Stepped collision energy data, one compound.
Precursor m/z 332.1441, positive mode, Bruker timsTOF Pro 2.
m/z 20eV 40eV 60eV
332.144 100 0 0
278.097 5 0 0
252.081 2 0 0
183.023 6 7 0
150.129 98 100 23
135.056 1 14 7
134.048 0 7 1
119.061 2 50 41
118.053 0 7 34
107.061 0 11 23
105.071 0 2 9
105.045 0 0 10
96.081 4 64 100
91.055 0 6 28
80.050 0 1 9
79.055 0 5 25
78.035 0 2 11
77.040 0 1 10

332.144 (C17H22N3O2S+) is most intense at low collision energy but is overtaken by 96.081 (C6H10N+) at high collision energy.
1. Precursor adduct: [M+H]+
2. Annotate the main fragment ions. 150.129 C10H16N+, 119.061 C7H7N2+, 118.053 C7H6N2+, 96.081 C6H10N+, 91.055 C7H7+, 79.055 C6H7+, 77.040 C6H5+
3. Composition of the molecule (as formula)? C17H21N3O2S
4. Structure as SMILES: Cc1ncc(S(=O)(=O)N2CCCC3(CC=CCC3)C2)cc1C#N
5. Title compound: 5-{2-azaspiro[5.5]undec-8-ene-2-sulfonyl}-2-methylpyridine-3-carbonitrile
